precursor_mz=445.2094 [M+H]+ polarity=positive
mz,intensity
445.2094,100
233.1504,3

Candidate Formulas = C23H24N8O2 (-0.2 ppm), C21H34FN2O3PS (+2.1 ppm), C13H30F5N6O3P (-3.6 ppm), C14H32N6O8S (+4.3 ppm), C25H33ClN2OS (+4.3 ppm); 82 CHNOPSFCl formulas within 5 ppm
Formula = C23H24N8O2
Smiles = Cc1nnc2ccc(N3CCCN(C(=O)Cn4nc(-c5ccccc5)ccc4=O)CC3)nn12
Instrument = Orbitrap ID-X
Collision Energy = NCE 20%
